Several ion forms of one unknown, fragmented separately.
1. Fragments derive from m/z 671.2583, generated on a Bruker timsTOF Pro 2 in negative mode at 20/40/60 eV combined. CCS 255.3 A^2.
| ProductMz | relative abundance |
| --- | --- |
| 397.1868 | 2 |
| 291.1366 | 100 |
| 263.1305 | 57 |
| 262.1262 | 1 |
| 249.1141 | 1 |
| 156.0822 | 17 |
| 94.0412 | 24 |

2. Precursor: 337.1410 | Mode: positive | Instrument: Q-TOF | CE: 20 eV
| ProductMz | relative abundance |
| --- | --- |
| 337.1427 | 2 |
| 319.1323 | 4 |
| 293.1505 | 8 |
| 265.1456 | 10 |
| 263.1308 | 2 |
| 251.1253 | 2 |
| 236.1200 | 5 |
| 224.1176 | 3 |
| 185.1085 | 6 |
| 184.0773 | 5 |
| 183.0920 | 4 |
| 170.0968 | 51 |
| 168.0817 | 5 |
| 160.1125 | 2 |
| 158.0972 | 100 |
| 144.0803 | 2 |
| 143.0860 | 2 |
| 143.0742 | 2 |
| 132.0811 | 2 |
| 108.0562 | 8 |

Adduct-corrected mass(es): 336.1328 from 671.2583 as [2M-H]-, 336.1337 from 337.1410 as [M+H]+.
{"formula": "C17H16N6O2", "fragments": "from the [M+H]+ precursor, 319.1323 C17H15N6O+; 293.1505 C16H17N6+; 183.0920 C12H11N2+; 108.0562 C5H6N3+", "smiles": "Cc1c(C(=O)O)nnn1-c1cccc2c1CCN(c1cnccn1)C2", "name": "5-methyl-1-[2-(pyrazin-2-yl)-1,2,3,4-tetrahydroisoquinolin-5-yl]-1H-1,2,3-triazole-4-carboxylic acid"}
